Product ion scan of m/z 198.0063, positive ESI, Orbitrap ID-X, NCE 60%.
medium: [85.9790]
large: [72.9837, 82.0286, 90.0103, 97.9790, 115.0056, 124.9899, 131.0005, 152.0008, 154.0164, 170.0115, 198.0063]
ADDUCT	[M+H]+
FORMULA	C7H4ClN3O2
GROUPS	carboxylic acid; imidazole; pyrimidine; aryl chloride
SMILES	O=C(O)c1cn2cc(Cl)cnc2n1
